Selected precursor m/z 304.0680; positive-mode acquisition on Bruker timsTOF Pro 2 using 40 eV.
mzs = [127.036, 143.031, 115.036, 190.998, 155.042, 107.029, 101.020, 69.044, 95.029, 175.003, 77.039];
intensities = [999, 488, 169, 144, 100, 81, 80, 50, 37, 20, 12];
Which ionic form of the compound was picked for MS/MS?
[M+H]+
Candidate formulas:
C10H11F2N5O2S (+1.9 ppm), C11H12F2N3O3P (+7.6 ppm), C13H13F3NO2P (-9.5 ppm), C7H13Cl2F2N7 (+9.8 ppm); 53 CHNOPSFCl formulas within 10 ppm
Molecular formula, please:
C10H11F2N5O2S
Fragmentation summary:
190.998 C7H5F2O2S+, 127.036 C7H5F2+, 115.036 C6H5F2+, 107.029 C7H4F+, 95.029 C6H4F+
Give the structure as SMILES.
Cc1cc(S(=O)(=O)NCc2nnn(C)n2)c(F)cc1F
Annotated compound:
2,4-difluoro-5-methyl-N-[(2-methyl-2H-1,2,3,4-tetrazol-5-yl)methyl]benzene-1-sulfonamide
